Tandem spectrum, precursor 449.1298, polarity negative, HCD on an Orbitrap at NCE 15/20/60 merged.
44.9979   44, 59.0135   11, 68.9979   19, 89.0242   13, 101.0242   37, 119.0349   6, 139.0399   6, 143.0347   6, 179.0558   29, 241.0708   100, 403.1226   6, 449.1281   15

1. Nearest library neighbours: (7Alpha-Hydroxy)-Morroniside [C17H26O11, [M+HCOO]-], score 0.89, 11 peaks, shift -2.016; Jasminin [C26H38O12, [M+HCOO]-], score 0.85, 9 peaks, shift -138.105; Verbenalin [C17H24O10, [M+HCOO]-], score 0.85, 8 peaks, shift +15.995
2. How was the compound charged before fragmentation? [M+HCOO]-
3. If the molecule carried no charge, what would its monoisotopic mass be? 404.1319
4. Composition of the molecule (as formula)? C17H24O11
5. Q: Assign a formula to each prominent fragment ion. 241.0708 C11H13O6-, 179.0558 C6H11O6-, 119.0349 C4H7O4-, 101.0242 C4H5O3-, 89.0242 C3H5O3-, 68.9979 C3HO2-, 59.0135 C2H3O2-, 44.9979 CHO2-
6. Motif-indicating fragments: 59.0135 = acetate or sugar cross-ring ion
7. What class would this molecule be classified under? Lipids and lipid-like molecules > Prenol lipids > Terpene glycosides
8. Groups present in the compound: ester, alcohol, methoxy, glycoside
9. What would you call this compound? Theviridoside
10. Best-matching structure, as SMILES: COC(=O)C1=COC(OC2OC(CO)C(O)C(O)C2O)C2C(CO)=CCC12O
